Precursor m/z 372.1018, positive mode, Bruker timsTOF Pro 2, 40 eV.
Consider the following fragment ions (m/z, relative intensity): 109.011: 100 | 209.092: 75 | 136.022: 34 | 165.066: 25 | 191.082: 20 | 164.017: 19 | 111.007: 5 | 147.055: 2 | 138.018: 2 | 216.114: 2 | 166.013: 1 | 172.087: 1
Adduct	[M+H]+
Fragments	209.092 C10H13N2O3+; 191.082 C10H11N2O2+; 165.066 C8H9N2O2+; 164.017 C8H6NOS+; 136.022 C7H6NS+
Formula	C18H17N3O4S
Groups	ester, aniline nitrogen, pyridine, morpholine, thiophene
Smiles	O=C(OCc1coc(-c2cccs2)n1)c1ccc(N2CCOCC2)nc1
